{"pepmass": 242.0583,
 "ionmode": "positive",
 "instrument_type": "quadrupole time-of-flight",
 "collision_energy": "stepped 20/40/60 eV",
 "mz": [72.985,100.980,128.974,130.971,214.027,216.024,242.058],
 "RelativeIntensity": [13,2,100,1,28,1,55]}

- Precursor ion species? [M+H-CH3OH]+
- Neutral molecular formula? C12H16ClNO4
- Anyone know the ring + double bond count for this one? 5
- In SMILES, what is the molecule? COCCC1COCCN1C(=O)c1ccc(Cl)o1
- Chemical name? 4-(5-chlorofuran-2-carbonyl)-3-(2-methoxyethyl)morpholine
